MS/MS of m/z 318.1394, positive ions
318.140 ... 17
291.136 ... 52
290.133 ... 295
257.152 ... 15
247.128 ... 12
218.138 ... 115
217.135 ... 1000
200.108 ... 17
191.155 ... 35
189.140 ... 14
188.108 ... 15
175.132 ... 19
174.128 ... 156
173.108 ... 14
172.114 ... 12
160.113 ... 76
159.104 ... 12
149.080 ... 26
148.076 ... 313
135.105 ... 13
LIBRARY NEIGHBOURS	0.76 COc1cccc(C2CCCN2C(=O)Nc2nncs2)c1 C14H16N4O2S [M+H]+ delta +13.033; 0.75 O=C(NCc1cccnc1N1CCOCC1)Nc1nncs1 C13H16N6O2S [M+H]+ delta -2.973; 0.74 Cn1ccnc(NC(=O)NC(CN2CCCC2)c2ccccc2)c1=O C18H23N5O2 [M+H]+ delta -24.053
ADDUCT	[M+H]+
CANDIDATE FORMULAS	C15H19N5OS (+3.4 ppm), C12H17F2N5O3 (+6.9 ppm), C10H19F4N5S (+7.5 ppm); 39 CHNOPSFCl formulas within 10 ppm
FORMULA	C15H19N5OS
FRAGMENTS	217.135 C13H17N2O+; 191.155 C12H19N2+; 174.128 C12H16N+; 160.113 C11H14N+
SMILES	CN(C)c1cccc(C2CCCN2C(=O)Nc2cnns2)c1
INSTRUMENT	Bruker timsTOF Pro 2
COLLISION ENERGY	20 eV
CCS	173.2
